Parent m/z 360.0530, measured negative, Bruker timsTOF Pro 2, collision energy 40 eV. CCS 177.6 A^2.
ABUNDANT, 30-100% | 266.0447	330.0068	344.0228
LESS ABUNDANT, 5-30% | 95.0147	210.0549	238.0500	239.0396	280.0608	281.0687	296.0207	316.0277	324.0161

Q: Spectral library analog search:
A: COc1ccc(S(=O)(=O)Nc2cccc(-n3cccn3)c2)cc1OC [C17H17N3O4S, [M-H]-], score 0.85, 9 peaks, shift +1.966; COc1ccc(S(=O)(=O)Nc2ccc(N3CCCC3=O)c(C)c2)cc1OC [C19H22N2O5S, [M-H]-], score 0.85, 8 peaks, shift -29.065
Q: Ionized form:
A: [M-H]-
Q: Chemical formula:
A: C15H14F3NO4S
Q: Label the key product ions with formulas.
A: 344.0228 C14H9F3NO4S-, 330.0068 C13H7F3NO4S-, 324.0161 C14H8F2NO4S-, 316.0277 C13H9F3NO3S-, 266.0447 C13H10F2NOS-
Q: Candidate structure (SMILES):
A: COc1ccc(S(=O)(=O)Nc2ccc(C(F)(F)F)cc2)cc1OC
